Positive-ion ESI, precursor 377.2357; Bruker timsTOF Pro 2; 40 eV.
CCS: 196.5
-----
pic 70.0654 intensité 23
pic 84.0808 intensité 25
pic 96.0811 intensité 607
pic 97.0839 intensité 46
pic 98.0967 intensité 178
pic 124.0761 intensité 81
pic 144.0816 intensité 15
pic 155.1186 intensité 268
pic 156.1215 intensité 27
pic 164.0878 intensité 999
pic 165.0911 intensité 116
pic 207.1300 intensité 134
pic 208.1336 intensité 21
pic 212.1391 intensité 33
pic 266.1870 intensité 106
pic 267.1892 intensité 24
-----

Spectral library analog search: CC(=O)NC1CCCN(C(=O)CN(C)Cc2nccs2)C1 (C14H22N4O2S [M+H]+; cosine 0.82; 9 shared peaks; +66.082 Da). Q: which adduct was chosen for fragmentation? [M+H]+. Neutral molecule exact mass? 376.2275. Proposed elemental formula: C20H29FN4O2. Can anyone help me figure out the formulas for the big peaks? 164.0878 C10H11FN+, 155.1186 C8H15N2O+, 96.0811 C6H10N+. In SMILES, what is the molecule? CC(=O)NC1CCCN(C(=O)CN2CCC(Nc3ccccc3F)CC2)C1.
